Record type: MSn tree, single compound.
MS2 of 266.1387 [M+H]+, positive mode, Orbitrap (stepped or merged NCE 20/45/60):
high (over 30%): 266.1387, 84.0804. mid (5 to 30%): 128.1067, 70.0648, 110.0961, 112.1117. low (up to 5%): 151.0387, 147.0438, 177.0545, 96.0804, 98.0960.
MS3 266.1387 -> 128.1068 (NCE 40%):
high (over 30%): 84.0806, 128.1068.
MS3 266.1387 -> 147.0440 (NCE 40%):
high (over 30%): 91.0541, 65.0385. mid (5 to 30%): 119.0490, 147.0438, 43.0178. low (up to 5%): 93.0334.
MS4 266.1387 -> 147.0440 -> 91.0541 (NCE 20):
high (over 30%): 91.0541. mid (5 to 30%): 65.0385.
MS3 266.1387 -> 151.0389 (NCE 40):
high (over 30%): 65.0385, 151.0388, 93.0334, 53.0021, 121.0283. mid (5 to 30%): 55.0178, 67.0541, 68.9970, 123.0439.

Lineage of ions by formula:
C14H20NO4+ -(C7H6O3)-> C7H14NO+
C14H20NO4+ -(C5H13NO2)-> C9H7O2+ -(C2O2)-> C7H7+
C14H20NO4+ -(C6H13NO)-> C8H7O3+
Best-fit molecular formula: C14H19NO4. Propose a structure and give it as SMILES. OC(COc1ccc2c(c1)OCO2)CN1CCCC1.
